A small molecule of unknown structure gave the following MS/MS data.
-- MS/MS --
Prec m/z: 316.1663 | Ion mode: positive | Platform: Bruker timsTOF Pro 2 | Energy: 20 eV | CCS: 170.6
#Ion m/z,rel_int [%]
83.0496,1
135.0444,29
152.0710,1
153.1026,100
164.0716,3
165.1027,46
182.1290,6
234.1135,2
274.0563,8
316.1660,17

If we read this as [M+H]+, the neutral should be 316.1663 - 1.0073 = 315.1590 Da.
Candidates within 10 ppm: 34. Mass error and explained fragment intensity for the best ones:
C10H21N9OS +0.1 ppm, 96%
C17H21N3O3 +2.3 ppm, 96%
C12H22ClN7O +5.0 ppm, 96%
Rather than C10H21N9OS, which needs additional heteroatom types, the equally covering C17H21N3O3 is selected (+2.3 ppm, RDBE 9).
Proposed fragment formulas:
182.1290 C9H16N3O+, loss of C8H6O2
165.1027 C9H13N2O+, loss of C8H9NO2
153.1026 C8H13N2O+, loss of C9H9NO2
135.0444 C8H7O2+, loss of C9H15N3O
Fragment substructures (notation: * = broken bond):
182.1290 *NCC1CCOC1c1ccnn1C
165.1027 *CC1CCOC1c1ccnn1C
153.1026 *C1CCOC1c1ccnn1C
135.0444 *C(=O)c1cc(C)ccc1O
Annotation: c1cc(C)cc(C(=O)NCC2CCOC2c2ccnn2C)c1O, C17H21N3O3
